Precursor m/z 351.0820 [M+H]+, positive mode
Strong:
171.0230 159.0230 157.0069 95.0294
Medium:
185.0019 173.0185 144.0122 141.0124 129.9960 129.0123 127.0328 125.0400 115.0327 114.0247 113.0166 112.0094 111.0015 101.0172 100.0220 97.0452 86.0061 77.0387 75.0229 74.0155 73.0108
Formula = C16H15FN2O4S
Rdbe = 10
Groups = ester, amide, benzene ring, thiazole, aryl fluoride
Smiles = C=CCOC(=O)c1sc(NC(=O)COc2ccccc2F)nc1C
Instrument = Bruker timsTOF Pro 2
Collision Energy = 60 eV
Ccs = 181.9
